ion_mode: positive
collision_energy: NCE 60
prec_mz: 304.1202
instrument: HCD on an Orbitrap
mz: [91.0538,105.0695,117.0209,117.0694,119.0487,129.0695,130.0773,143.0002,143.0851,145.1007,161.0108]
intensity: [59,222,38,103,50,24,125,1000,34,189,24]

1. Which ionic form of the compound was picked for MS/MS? [M+H]+
2. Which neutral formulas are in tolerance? C8H22ClN5O3S (-0.9 ppm), C11H23F2NO2S2 (-3.0 ppm), C16H18ClN3O (-3.0 ppm), C9H17F4N5S (-3.8 ppm); 20 CHNOPSFCl formulas within 5 ppm
3. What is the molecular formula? C16H18ClN3O
4. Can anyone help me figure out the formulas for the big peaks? 145.1007 C11H13+; 143.0002 C5H4ClN2O+; 130.0773 C10H10+; 117.0694 C9H9+; 105.0695 C8H9+
5. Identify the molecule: 4-CHLORO-1-METHYL-5-[2-(2-METHYLPHENYL)PYRROLIDINE-1-CARBONYL]-1H-PYRAZOLE
6. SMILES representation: Cc1ccccc1C1CCCN1C(=O)c1c(Cl)cnn1C
